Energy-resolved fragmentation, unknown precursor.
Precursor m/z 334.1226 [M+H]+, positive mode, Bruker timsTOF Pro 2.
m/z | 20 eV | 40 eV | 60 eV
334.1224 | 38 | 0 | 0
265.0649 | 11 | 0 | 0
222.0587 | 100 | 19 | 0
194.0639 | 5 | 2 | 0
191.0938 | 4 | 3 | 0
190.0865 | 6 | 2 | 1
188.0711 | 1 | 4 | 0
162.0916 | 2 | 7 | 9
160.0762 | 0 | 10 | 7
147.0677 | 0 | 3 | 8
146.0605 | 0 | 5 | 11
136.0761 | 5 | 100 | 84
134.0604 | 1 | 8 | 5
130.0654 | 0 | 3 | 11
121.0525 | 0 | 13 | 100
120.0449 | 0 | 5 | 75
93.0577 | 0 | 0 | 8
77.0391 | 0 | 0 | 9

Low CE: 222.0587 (C11H12NO2S+) most intense. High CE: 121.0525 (C7H7NO+) most intense.
Chemical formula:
C16H19N3O3S
Structure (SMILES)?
S(c1nnc(CCC)o1)C1CCN(c2ccccc2OC)C1=O
